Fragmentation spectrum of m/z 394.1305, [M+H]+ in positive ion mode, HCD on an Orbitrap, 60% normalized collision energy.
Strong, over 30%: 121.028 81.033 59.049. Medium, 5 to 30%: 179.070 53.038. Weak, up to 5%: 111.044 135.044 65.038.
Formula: C19H23NO6S
Smiles: COCCOc1ccc(C(=O)N2CCC(S(=O)(=O)Cc3ccco3)C2)cc1
